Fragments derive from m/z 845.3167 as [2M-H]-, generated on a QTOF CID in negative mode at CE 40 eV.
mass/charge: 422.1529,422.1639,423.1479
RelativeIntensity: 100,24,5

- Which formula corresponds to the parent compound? C23H25N3O3S
